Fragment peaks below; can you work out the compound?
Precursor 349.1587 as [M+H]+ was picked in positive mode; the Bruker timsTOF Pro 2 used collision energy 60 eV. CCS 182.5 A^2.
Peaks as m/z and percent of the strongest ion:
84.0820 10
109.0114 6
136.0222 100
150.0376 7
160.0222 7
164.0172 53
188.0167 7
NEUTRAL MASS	348.1508
PRECURSOR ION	C18H25N2O3S+
FRAGMENTS	164.0172 C8H6NOS+, 160.0222 C9H6NS+, 150.0376 C8H8NS+, 136.0222 C7H6NS+, 84.0820 C5H10N+
DIAGNOSTIC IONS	84.0820 = tetrahydropyridinium (piperidine type)
FORMULA	C18H24N2O3S
RDBE	8
GROUPS	amide; lactam; thioether; benzene ring; piperidine
SMILES	CCCOC1CCCN(C(=O)CC2Sc3ccccc3NC2=O)C1
NAME	2-[2-oxo-2-(3-propoxypiperidin-1-yl)ethyl]-3,4-dihydro-2H-1,4-benzothiazin-3-one
